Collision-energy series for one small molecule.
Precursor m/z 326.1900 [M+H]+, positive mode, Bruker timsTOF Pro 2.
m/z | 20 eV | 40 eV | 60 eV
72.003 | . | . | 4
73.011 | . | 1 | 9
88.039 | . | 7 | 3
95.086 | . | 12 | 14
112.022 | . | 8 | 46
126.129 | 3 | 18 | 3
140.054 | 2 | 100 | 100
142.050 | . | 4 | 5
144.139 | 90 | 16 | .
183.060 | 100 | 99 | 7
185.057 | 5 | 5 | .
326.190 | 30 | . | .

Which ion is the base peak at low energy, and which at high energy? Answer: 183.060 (C8H11N2OS+) and 140.054 (C7H10NS+), respectively.
1. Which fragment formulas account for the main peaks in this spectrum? 183.060 C8H11N2OS+, 144.139 C8H18NO+, 140.054 C7H10NS+, 126.129 C8H16N+, 112.022 C5H6NS+, 95.086 C7H11+
2. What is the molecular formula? C16H27N3O2S
3. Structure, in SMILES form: Cc1csc(CCCNC(=O)N(C)CC2CCCCC2O)n1
